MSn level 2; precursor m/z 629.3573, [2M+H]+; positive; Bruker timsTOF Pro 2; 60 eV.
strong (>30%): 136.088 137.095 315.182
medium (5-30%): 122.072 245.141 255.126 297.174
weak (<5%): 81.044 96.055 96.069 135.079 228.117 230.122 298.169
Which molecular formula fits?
C17H22N4O2
Top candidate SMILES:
CC(C)C(=O)Nc1ccc(OCc2nnc(C3CC3)n2C)cc1
